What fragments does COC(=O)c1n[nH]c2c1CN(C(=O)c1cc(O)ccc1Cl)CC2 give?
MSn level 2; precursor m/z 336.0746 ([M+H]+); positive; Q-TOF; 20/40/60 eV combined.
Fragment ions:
strong (>30%): 154.990 [C7H4ClO2+]
medium (5-30%): 99.000 [C5H4Cl+] 126.995 [C6H4ClO+] 304.049 [C14H11ClN3O3+] 336.075 [C15H15ClN3O4+]
weak (<5%): 72.985
Collision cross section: 174.7
